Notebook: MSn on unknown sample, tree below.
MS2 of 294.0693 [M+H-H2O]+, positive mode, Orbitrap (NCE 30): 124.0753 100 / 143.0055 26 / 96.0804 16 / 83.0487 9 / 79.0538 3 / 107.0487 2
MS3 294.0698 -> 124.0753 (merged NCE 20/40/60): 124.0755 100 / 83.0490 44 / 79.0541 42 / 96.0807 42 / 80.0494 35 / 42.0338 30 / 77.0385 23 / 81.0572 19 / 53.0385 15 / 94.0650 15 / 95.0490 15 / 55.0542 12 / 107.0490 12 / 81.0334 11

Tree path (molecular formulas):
C15H14ClFNO2+ -(C8H4ClFO)-> C7H10NO+
Best-fit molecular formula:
C15H15ClFNO3
Q: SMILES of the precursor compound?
CC(O)(CNC(=O)Cc1c(F)cccc1Cl)c1ccco1
